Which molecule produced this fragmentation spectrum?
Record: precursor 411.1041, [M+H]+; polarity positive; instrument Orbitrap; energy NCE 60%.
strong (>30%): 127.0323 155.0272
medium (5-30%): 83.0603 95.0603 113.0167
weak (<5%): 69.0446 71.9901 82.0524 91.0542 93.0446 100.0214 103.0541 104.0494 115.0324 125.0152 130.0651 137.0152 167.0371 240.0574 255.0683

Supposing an [M+H]+ ion, M works out to 411.1041 - 1.0073 = 410.0968 Da.
We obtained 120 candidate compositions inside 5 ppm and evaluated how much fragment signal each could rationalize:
C21H19ClN4OS 0.0 ppm, 100%
C20H19N4O2PS +0.5 ppm, 100%
C13H21Cl2FN8S -0.7 ppm, 100%
C16H16F2N6O3S -1.1 ppm, 100%
C13H23ClN6O3S2 +1.6 ppm, 100%
C21H19ClN4OS or C20H19N4O2PS? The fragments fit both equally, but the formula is C21H19ClN4OS (0.0 ppm, RDBE 14).
With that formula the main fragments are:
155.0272 C6H7N2OS+, loss of C15H13ClN2
127.0323 C5H7N2S+, loss of C16H13ClN2O
113.0167 C4H5N2S+, loss of C17H15ClN2O
83.0603 C4H7N2+, loss of C17H13ClN2OS
82.0524 C4H6N2+, loss of C17H14ClN2OS
Possible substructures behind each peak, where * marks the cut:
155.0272 *C(=O)CSc1nccn1C
127.0323 *CSc1nccn1C
113.0167 *Sc1nccn1C
83.0603 *c1nccn1C
Conclusion: 2-[5-(4-chlorophenyl)-3-phenyl-4,5-dihydro-1H-pyrazol-1-yl]-2-oxoethyl 1-methyl-1H-imidazol-2-yl sulfide, C21H19ClN4OS, Cn1ccnc1SCC(=O)N1N=C(c2ccccc2)CC1c1ccc(Cl)cc1.
